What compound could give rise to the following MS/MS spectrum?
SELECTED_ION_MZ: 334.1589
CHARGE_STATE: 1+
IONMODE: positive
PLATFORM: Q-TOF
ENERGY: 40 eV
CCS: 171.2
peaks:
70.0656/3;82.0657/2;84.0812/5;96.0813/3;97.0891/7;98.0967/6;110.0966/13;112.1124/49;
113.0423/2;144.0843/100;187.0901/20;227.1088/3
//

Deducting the [M+H]+ adduct from the precursor gives 334.1589 - 1.0073 = 333.1516 Da.
45 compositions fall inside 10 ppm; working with C17H23N3O2S (+1.6 ppm; RDBE 8).
Consistent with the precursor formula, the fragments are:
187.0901 C8H15N2OS+, loss of C9H9NO
144.0843 C7H14NS+, loss of C10H10N2O2
112.1124 C7H14N+, loss of C10H10N2O2S
110.0966 C7H12N+, loss of C10H12N2O2S
98.0967 C6H12N+, loss of C11H12N2O2S
97.0891 C6H11N+, loss of C11H13N2O2S
84.0812 C5H10N+, loss of C12H14N2O2S; tetrahydropyridinium (piperidine type)
We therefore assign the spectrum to Cc1ccc(OCc2nnc(SCC3CCCN(C)C3)o2)cc1, a compound of formula C17H23N3O2S.
